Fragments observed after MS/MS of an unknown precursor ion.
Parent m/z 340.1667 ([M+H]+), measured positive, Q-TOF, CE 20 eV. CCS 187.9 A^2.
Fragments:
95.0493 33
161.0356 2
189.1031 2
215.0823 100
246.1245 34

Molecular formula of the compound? C19H21N3O3. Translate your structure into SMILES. Cc1ccc(CN(C)C(=O)c2ccc3c(c2)[nH]c(=O)n3CC2CC2)o1.
